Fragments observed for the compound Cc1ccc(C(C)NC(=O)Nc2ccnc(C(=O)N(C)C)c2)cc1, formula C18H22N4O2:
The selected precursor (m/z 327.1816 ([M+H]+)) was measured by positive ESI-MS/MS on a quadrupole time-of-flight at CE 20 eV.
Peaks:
93.045,3% 119.086,4% 121.040,6% 166.098,100% 192.077,25% 209.104,6%
327.182,49%
Collision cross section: 181.9
